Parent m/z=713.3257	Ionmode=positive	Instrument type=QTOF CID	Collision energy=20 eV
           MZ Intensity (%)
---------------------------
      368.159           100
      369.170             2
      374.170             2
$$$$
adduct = [2M+Na]+
formula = C18H23N3O4
